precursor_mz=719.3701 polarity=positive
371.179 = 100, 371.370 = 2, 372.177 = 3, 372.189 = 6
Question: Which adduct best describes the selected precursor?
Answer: [2M+Na]+
Question: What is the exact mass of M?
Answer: 348.1910
Question: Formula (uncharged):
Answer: C16H24N6O3
Question: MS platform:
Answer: Bruker timsTOF Pro 2
Question: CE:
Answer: 20 eV
Question: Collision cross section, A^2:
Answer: 266.1
